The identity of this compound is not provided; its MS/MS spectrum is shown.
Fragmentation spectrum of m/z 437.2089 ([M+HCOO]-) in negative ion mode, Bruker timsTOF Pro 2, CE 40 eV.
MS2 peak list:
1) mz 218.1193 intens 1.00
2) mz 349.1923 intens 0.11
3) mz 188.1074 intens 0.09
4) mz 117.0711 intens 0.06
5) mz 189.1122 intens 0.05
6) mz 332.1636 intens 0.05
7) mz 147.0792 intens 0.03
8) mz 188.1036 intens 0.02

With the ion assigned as [M+HCOO]-, the free molecule has mass 437.2089 - 44.9982 = 392.2107.
Accurate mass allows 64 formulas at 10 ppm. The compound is C24H28N2O3 (+1.8 ppm, 12 rings plus double bonds).
Main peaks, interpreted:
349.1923 C22H25N2O2-, loss of C3H4O3
332.1636 C22H22NO2-, loss of C3H7NO3
218.1193 C13H16NO2-, loss of C12H13NO3
188.1074 C12H14NO-, loss of C13H15NO4
117.0711 C9H9-, loss of C16H20N2O5
Putative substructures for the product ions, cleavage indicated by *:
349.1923 *N1CCc2ccccc2C1CC(=O)NCC1(c2cccc(OC)c2)CC1
332.1636 *CCc1ccccc1C(*)CC(=O)NCC1(c2cccc(OC)c2)CC1
218.1193 *CC(=O)NCC1(c2cccc(OC)c2)CC1
188.1074 *CC1c2ccccc2CCN1C(C)=O
All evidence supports C24H28N2O3 with the connectivity COc1cccc(C2(CNC(=O)CC3c4ccccc4CCN3C(C)=O)CC2)c1.
Why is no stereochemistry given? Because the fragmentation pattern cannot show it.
